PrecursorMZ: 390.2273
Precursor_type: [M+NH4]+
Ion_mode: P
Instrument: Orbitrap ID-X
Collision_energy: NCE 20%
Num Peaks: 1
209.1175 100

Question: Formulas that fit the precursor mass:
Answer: C20H30F2O2S (0.0 ppm), C22H28O5 (-0.5 ppm), C13H30FN4O5P (-0.8 ppm), C23H29FOS (+3.1 ppm), C15H25F5N4O (-3.7 ppm); 30 CHNOPSFCl formulas within 5 ppm
Question: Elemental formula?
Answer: C22H28O5
Question: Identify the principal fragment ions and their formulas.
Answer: 209.1175 C12H17O3+
Question: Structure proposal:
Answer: C=CCc1ccc(OC(C)Cc2cc(OC)c(OC)c(OC)c2)c(OC)c1
